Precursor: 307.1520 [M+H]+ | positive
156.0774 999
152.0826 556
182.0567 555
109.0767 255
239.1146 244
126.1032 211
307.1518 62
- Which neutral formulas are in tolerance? C21H22S (+1.6 ppm), C18H23FOS (-2.1 ppm), C13H18N6O3 (+2.2 ppm), C15H27ClO2S (+8.8 ppm), C18H26S2 (-9.4 ppm); 30 CHNOPSFCl formulas within 10 ppm
- Suggest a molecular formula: C13H18N6O3
- Product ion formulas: 239.1146 C10H15N4O3+; 182.0567 C7H8N3O3+; 156.0774 C6H10N3O2+; 152.0826 C7H10N3O+; 126.1032 C6H12N3+; 109.0767 C6H9N2+
- Structure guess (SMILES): COC(=O)c1cc(NC(=O)NCCCn2cccn2)nn1C
- What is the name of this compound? methyl 1-methyl-3-({[3-(1H-pyrazol-1-yl)propyl]carbamoyl}amino)-1H-pyrazole-5-carboxylate
- MS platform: Bruker timsTOF Pro 2
- Collision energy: 20 eV
- CCS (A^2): 173.2
